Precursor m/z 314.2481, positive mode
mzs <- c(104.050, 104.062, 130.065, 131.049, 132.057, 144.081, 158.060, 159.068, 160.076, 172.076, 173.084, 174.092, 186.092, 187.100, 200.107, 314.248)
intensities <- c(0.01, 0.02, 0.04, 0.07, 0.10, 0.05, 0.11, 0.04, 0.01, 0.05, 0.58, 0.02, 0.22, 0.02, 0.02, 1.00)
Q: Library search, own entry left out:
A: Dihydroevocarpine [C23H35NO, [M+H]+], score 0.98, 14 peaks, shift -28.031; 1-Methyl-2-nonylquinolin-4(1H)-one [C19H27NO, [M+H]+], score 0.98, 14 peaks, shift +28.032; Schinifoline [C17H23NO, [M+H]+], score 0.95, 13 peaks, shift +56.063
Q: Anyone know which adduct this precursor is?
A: [M+H]+
Q: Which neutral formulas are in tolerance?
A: C21H31NO (+0.8 ppm), C11H29F2N7O (+2.1 ppm), C18H32FNO2 (-2.8 ppm), C16H31F4N (+5.0 ppm)
Q: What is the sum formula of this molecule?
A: C21H31NO
Q: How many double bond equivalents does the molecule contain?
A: 7
Q: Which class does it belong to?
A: Quinolones and derivatives
Q: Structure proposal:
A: C(CCCC)CCCCCCc1cc(=O)c2ccccc2n1C
Q: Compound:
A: 1-Methyl-2-undecylquinolin-4(1H)-one
Q: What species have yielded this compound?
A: Tetradium ruticarpum
Q: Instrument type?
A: Orbitrap ID-X
Q: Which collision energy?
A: merged NCE 20/60/75
